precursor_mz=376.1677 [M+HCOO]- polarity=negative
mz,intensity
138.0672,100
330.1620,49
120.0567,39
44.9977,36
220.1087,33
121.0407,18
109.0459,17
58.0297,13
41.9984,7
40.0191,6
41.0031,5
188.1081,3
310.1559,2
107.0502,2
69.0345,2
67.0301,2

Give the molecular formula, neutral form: C18H22FN3O2
Fragment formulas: 330.1620 C18H21FN3O2-; 220.1087 C11H14N3O2-; 138.0672 C6H8N3O-; 121.0407 C6H5N2O-; 120.0567 C6H6N3-
Any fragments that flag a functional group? 41.9984 = cyanate
Report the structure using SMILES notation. O=C(CCc1cnc[nH]1)N1CCC(O)(Cc2ccccc2F)CC1
Instrument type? Orbitrap ID-X, MSn scans merged into one pseudo-MS2
CE: stepped or merged NCE 15/20/40/60
